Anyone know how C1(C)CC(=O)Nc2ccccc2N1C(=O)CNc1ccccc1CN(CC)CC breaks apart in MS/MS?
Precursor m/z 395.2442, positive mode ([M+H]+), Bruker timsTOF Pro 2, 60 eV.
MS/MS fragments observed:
Peak m/z = 91.0554 118.0656 119.0617 120.0815 135.0926 145.0771 147.0563 157.0770 158.0483 159.0923 172.0637 173.0707 185.0352 187.0872 200.0590 215.0826
norm. int. = 871 940 741 251 901 999 687 144 196 540 204 157 325 134 697 354
ann = [C7H7+] [C8H8N+] [C7H7N2+] [C8H10N+] [C8H11N2+] [C9H9N2+] [C8H7N2O+] [C10H9N2+] [C9H6N2O+] [C10H11N2+] [C10H8N2O+] [C10H9N2O+] [C10H5N2O2+] [C11H11N2O+] [C11H8N2O2+] [C12H11N2O2+]
